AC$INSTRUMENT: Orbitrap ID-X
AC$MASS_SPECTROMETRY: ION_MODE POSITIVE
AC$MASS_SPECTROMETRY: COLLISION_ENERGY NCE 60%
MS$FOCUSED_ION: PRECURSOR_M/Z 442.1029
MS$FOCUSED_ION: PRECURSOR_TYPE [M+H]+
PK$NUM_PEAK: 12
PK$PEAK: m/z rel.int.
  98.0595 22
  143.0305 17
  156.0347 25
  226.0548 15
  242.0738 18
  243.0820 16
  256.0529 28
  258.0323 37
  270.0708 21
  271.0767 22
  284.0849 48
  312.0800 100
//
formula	C22H17F2N3O3S
smiles	Cc1nc2scc(-c3cccc(NC(=O)COc4ccc(F)cc4F)c3)n2c(=O)c1C
